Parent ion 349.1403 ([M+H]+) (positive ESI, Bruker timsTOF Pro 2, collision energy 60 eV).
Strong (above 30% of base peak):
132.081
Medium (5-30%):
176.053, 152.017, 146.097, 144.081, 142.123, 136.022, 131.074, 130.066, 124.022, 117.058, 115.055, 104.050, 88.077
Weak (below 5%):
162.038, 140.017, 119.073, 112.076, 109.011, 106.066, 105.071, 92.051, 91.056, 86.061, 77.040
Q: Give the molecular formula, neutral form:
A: C15H22F2N2O3S
Q: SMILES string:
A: CC(C)(CNc1ccccc1S(=O)(=O)C(F)F)N1CCOCC1
